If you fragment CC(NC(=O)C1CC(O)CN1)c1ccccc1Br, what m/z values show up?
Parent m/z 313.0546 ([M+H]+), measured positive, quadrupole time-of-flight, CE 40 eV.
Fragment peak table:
strong (>30%): 86.0607 [C4H8NO+] 104.0627 [C8H8+] 182.9813 [C8H8Br+]
medium (5-30%): 68.0505 [C4H6N+] 103.0548 [C8H7+]
Collision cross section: 163.8
